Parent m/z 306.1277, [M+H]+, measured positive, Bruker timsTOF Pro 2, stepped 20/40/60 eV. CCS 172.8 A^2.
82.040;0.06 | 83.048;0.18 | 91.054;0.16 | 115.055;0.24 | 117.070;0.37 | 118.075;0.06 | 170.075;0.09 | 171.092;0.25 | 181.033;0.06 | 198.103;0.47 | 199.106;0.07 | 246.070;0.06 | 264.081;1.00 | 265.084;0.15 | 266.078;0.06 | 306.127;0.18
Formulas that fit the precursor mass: C10H22F2NO5P (+0.2 ppm), C15H19N3O2S (+2.1 ppm), C17H20ClNO2 (+7.1 ppm), C8H19F3N5O2P (-7.9 ppm); 40 CHNOPSFCl formulas within 10 ppm
What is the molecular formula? C15H19N3O2S
Precursor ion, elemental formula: C15H20N3O2S+
MS2 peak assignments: 264.081 C12H14N3O2S+; 117.070 C9H9+; 115.055 C9H7+
Which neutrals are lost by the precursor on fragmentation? C3H6 (propene) to 264.081
List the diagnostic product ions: 91.054 = benzyl/tropylium
Compound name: N-[1-(propan-2-yl)-1H-pyrazol-5-yl]-2,3-dihydro-1H-indene-5-sulfonamide
Predicted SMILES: CC(C)n1nccc1NS(=O)(=O)c1ccc2c(c1)CCC2
